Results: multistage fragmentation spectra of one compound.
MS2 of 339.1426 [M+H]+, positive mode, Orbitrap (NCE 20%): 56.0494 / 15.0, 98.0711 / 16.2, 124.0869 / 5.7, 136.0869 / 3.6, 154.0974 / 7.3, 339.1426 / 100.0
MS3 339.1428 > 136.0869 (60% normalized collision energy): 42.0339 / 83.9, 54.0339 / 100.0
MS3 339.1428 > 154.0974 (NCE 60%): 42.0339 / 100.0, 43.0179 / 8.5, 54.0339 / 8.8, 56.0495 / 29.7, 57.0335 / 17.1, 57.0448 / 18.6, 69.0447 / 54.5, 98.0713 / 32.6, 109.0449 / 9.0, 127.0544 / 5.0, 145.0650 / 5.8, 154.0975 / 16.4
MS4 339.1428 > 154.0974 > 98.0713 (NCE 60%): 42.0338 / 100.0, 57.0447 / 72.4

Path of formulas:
C16H18F3N4O+ -(C9H8F3NO)-> C7H10N3+
Q: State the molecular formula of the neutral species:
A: C16H17F3N4O
Q: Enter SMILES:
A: Cc1nc(C)n(C2CN(C(=O)Cc3ccccc3C(F)(F)F)C2)n1
Q: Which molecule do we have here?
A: 1-[3-(3,5-dimethyl-1H-1,2,4-triazol-1-yl)azetidin-1-yl]-2-[2-(trifluoromethyl)phenyl]ethan-1-one
